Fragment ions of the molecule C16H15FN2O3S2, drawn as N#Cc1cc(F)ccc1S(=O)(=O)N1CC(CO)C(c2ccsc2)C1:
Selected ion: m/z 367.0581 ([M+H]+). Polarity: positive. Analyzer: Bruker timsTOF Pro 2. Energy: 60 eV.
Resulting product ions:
INTENSE [above 30% of base peak]: 97.011 [C5H5S+]; 120.025 [C7H3FN+]; 148.031 | MODERATE [5-30%]: 77.039 [C6H5+]; 79.054; 80.049 [C5H6N+]; 91.054; 99.007; 100.018 [C7H2N+]; 103.055; 104.061; 115.054; 116.062; 123.027 [C7H7S+]; 134.019 [C8H6S+]; 137.043
